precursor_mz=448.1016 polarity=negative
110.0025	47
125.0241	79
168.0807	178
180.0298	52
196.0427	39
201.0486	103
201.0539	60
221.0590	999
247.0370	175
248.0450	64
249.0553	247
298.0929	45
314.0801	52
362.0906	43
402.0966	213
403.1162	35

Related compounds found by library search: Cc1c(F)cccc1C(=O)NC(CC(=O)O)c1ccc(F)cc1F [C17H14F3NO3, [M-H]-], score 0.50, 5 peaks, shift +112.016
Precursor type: [M+HCOO]-
Which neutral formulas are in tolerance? C12H18F4N5O4P (+0.4 ppm), C15H24ClF2NO5S (+0.5 ppm), C21H16F3NO4 (+0.6 ppm), C12H26N3O6PS2 (+8.3 ppm); 171 CHNOPSFCl formulas within 10 ppm
Identify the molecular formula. C21H16F3NO4
Elemental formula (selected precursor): C22H17F3NO6-
Assign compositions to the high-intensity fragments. 402.0966 C21H15F3NO4-; 248.0450 C14H7F3O-; 221.0590 C13H8F3-; 168.0807 C12H10N-; 125.0241 C6H5O3-
Which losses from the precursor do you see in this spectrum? CH2O2 (formic acid from the adduct) to 402.0966
Proposed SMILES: COC(=O)c1ccc(CNC(=O)c2ccccc2-c2ccc(C(F)(F)F)cc2)o1
Q: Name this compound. methyl 5-({[4'-(trifluoromethyl)-[1,1'-biphenyl]-2-yl]formamido}methyl)furan-2-carboxylate
Instrument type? Bruker timsTOF Pro 2
Energy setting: 40 eV
CCS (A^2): 202.4
